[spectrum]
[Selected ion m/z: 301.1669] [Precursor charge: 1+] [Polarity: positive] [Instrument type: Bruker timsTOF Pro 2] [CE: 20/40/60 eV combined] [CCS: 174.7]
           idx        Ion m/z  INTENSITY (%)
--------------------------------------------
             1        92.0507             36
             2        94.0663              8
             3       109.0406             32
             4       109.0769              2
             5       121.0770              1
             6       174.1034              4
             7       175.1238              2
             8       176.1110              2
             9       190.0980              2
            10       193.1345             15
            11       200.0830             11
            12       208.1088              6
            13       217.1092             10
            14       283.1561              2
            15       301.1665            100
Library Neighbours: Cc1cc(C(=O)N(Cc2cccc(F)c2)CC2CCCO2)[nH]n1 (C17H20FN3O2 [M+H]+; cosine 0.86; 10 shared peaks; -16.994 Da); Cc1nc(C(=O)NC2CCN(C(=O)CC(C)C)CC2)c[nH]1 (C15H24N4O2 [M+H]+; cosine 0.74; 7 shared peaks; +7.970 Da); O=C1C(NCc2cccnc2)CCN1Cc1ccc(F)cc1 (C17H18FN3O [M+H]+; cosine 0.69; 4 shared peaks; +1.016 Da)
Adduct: [M+H]+
Candidate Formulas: C16H20N4O2 (+3.3 ppm), C10H22F2N4O4 (-4.3 ppm), C16H28OS2 (+4.9 ppm), C11H21ClN8 (+6.2 ppm); 24 CHNOPSFCl formulas within 10 ppm
Formula: C16H20N4O2
Smiles: Cc1cc(C(=O)N(Cc2cccnc2)CC2CCCO2)[nH]n1
